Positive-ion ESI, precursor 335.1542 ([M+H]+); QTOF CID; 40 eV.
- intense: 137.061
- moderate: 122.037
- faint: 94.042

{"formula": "C16H22N4O2S", "smiles": "COc1ccc(CNC2CCN(c3nnc(C)s3)CC2)cc1O"}
